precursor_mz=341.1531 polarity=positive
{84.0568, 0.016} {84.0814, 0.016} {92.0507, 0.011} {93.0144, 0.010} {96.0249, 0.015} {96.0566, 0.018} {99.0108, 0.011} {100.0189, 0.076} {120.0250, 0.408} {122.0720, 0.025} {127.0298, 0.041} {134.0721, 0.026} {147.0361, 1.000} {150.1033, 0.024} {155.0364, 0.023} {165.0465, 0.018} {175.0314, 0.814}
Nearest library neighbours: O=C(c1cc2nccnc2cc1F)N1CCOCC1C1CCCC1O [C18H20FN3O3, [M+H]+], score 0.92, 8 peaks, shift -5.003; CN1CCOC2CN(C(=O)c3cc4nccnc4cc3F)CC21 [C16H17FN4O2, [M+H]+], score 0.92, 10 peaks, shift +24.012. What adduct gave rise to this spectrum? [M+H]+. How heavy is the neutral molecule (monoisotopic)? 340.1448. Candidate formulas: C17H17FN6O (+3.0 ppm), C17H20N6S (-3.5 ppm), C12H17F5N6 (+6.9 ppm); 57 CHNOPSFCl formulas within 10 ppm. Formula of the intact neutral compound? C17H17FN6O. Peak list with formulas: 175.0314 C9H4FN2O+, 147.0361 C8H4FN2+. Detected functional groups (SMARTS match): amide, benzene ring, piperidine, aryl fluoride. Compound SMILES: Cc1nc(C2CCCCN2C(=O)c2cc3nccnc3cc2F)n[nH]1. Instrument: Bruker timsTOF Pro 2. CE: 60 eV. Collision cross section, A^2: 181.4.
